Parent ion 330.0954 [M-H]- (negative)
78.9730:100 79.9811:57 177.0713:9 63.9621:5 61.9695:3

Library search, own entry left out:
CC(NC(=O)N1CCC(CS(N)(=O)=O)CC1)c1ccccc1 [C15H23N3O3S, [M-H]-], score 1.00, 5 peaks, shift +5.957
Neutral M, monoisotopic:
331.1024
Which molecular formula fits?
C13H21N3O3S2
SMILES:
c1ccc(CCNC(=O)N2CCC(CS(N)(=O)=O)CC2)s1
Which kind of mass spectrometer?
Bruker timsTOF Pro 2
Collision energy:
60 eV
CCS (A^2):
177.0
